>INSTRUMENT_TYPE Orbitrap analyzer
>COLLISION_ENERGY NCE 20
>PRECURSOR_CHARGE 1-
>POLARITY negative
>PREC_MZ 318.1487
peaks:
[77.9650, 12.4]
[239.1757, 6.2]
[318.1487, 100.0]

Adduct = [M-H]-
Neutral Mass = 319.1566
Candidate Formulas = C13H25N3O4S (-1.9 ppm), C15H26ClNO4 (+2.9 ppm), C14H26NO5P (+3.5 ppm), C12H23FN5O2P (-4.3 ppm), C9H18F5N7 (+5.0 ppm); 16 CHNOPSFCl formulas within 5 ppm
Formula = C13H25N3O4S
Precursor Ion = C13H24N3O4S-
Groups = amide, alcohol, sulfonamide, piperidine
Smiles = NS(=O)(=O)N1CCC(C(=O)NC2CCC(CO)CC2)CC1
